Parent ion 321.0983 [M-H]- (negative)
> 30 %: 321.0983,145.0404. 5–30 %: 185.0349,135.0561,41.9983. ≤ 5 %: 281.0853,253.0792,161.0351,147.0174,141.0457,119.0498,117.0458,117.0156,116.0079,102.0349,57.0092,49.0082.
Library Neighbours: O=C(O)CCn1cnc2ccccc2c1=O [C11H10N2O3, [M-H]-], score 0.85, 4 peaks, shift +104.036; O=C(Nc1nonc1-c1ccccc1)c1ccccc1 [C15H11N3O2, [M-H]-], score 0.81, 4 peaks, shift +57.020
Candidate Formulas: C16H18O7 (+1.0 ppm), C17H14N4O3 (-3.1 ppm), C9H21ClF2N4O2S (+4.3 ppm); 31 CHNOPSFCl formulas within 5 ppm
Formula: C17H14N4O3
Fragments: 145.0404 C8H5N2O-, 135.0561 C7H7N2O-, 41.9983 CNO-
Diagnostic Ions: 41.9983 = cyanate
Smiles: O=C(Cn1cnc2ccccc2c1=O)NNC(=O)c1ccccc1
Instrument: Orbitrap ID-X, MSn scans merged into one pseudo-MS2
Collision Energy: merged NCE 20/30/40/60
